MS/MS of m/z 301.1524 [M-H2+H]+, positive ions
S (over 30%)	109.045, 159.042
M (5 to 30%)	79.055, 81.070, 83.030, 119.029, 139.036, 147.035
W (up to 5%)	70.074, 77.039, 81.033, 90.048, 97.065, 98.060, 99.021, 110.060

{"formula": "C15H21F3N2O", "fragments": "159.042 C8H6F3+, 139.036 C8H5F2+, 119.029 C8H4F+, 81.070 C6H9+", "name": "2-(aminomethyl)-4-methyl-N-{[4-(trifluoromethyl)phenyl]methyl}pentanamide", "smiles": "CC(C)CC(CN)C(=O)NCc1ccc(C(F)(F)F)cc1", "instrument": "Bruker timsTOF Pro 2", "collision_energy": "60 eV", "ccs": "176.8"}
